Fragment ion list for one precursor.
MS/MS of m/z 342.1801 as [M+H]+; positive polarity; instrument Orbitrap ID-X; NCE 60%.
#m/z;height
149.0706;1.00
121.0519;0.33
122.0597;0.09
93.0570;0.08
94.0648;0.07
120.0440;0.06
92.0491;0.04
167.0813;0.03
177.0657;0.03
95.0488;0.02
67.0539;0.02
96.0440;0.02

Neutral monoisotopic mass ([M+H]+): 342.1801 - 1.0073 = 341.1728 Da
Candidate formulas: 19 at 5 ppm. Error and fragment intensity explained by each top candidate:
C13H24N7O2P -0.3 ppm, 100%
C14H24ClN7O -0.8 ppm, 100%
C12H20FN9O2 +1.2 ppm, 100%
C19H23N3O3 -3.3 ppm, 100%
C15H19N9O +4.6 ppm, 97%
Parsimony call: C19H23N3O3 (-3.3 ppm, RDBE 10) beats C13H24N7O2P, which covers the fragments equally but needs more heteroatom kinds.
Proposed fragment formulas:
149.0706 C8H9N2O+, loss of C11H15NO2
121.0519 C7H7NO+, loss of C12H17N2O2
120.0440 C7H6NO+, loss of C12H18N2O2
In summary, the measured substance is c1(OCCNC(=O)Cn2nc(C3CC3)ccc2=O)cc(C)cc(C)c1, of composition C19H23N3O3.
